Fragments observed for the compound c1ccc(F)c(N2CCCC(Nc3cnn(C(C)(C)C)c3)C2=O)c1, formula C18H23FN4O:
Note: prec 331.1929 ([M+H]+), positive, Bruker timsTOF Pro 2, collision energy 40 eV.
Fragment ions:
peaks <- data.frame(m_z = c(83.048, 94.040, 109.076, 119.061, 121.077, 122.040, 136.087, 164.087, 192.150, 203.099, 257.121, 258.104, 275.131),
  intensity = c(8, 5, 9, 5, 3, 5, 100, 57, 18, 2, 17, 2, 3))
CCS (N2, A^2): 182.8
